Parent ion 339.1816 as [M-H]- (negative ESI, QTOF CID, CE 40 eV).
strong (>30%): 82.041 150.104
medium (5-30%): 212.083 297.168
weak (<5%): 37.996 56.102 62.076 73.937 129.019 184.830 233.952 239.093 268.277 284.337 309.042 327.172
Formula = C19H24N4O2
Precursor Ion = C19H23N4O2-
Fragments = 212.083 C12H10N3O-; 150.104 C8H12N3-; 82.041 C3H4N3-
Groups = amide; benzene ring; pyrazole
Smiles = CC(=O)NC(CC(=O)Nc1ccnn1C1CCCC1)c1ccccc1
Name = N-(1-cyclopentyl-1H-pyrazol-5-yl)-3-acetamido-3-phenylpropanamide
